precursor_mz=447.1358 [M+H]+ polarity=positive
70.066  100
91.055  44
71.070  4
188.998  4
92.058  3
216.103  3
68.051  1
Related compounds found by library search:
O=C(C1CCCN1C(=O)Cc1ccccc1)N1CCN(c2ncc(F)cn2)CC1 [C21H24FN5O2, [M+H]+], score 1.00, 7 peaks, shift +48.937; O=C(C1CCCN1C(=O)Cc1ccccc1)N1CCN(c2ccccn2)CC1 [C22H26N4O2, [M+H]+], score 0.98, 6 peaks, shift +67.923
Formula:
C22H24Cl2N4O2
Key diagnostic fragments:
91.055 = benzyl/tropylium; 70.066 = pyrrolinium (proline/pyrrolidine immonium)
Inferred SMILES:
O=C(C1CCCN1C(=O)Cc1ccccc1)N1CCN(c2ncc(Cl)cc2Cl)CC1
Instrument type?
Bruker timsTOF Pro 2
Collision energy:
60 eV
CCS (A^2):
191.9
